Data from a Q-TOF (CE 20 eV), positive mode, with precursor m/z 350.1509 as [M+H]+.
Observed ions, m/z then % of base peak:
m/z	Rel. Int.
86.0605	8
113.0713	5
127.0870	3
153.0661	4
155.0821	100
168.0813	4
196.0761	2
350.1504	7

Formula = C20H19N3O3
Smiles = C(=O)(C(=O)Nc1ccc(-c2ccccc2)cc1)N(C)c1c(C)noc1C
